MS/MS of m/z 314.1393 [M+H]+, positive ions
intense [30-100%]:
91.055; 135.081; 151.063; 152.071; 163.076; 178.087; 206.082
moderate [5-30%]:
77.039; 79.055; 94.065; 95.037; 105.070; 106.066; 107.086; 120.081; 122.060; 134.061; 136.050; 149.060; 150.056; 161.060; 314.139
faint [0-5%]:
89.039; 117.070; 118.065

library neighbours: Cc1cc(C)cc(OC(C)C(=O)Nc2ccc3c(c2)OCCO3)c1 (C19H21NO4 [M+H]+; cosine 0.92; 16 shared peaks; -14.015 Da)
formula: C18H19NO4
smiles: Cc1ccc(OC(C)C(=O)Nc2ccc3c(c2)OCCO3)cc1
instrument: Bruker timsTOF Pro 2
collision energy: 20/40/60 eV combined
ccs: 179.0
